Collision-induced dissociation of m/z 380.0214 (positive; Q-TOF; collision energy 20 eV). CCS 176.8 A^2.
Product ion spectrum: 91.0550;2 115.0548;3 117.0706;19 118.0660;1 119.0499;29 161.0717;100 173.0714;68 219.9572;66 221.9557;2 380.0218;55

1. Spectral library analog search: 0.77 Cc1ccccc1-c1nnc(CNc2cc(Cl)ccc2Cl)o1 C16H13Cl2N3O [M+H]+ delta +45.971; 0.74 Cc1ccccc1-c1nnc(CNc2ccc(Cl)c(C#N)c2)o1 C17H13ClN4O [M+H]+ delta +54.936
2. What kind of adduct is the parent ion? [M+H]+
3. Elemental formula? C16H12BrF2N3O
4. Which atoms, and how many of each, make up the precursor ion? C16H13BrF2N3O+
5. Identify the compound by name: 2-bromo-4,6-difluoro-N-{[5-(2-methylphenyl)-1,3,4-oxadiazol-2-yl]methyl}aniline
6. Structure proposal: c1cccc(C)c1-c1nnc(CNc2c(F)cc(F)cc2Br)o1
